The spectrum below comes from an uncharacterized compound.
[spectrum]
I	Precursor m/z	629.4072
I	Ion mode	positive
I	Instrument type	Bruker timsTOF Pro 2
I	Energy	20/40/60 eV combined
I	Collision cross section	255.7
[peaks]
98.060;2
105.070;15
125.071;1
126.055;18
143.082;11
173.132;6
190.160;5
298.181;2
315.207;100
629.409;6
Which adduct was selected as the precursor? [2M+H]+
Give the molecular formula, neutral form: C19H26N2O2
Write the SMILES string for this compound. Cc1cccc(C2(CNC(=O)C3CCNC(=O)C3)CCCC2)c1
Compound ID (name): N-{[1-(3-methylphenyl)cyclopentyl]methyl}-2-oxopiperidine-4-carboxamide
